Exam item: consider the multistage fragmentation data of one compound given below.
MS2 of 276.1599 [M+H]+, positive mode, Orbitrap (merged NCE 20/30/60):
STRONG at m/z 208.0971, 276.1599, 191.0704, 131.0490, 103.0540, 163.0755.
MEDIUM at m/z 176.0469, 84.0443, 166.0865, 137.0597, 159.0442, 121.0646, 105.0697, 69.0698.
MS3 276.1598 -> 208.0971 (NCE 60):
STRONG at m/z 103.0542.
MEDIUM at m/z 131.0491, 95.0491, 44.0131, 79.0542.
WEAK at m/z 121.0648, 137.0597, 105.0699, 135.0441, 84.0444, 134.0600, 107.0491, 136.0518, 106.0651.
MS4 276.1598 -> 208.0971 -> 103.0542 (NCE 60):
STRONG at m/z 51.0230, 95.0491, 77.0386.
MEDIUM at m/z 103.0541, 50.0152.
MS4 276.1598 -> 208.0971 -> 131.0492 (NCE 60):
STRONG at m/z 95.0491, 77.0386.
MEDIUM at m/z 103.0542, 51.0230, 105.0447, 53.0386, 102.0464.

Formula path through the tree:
C16H22NO3+ -(C5H8)-> C11H14NO3+ -(C3H7NO3)-> C8H7+
C16H22NO3+ -(C5H8)-> C11H14NO3+ -(C2H7NO2)-> C9H7O+
formula: C16H21NO3
class: Organoheterocyclic compounds > Pyrrolidines > Phenylpyrrolidines
smiles: COc1ccc(C2CNC(=O)C2)cc1OC1CCCC1
name: Rolipram
